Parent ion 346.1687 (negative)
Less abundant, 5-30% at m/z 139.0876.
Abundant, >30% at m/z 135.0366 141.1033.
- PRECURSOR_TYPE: [M-H]-
- Chemical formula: C17H22FN5O2
- Annotate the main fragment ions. 141.1033 C7H13N2O-; 139.0876 C7H11N2O-; 135.0366 C7H4FN2-
- Rings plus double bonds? 9
- Structure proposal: CC(=O)NC1CCCN(C(=O)NCCNc2cccc(F)c2C#N)C1
- Which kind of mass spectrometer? Bruker timsTOF Pro 2
- Collision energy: 40 eV
- CCS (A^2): 179.6
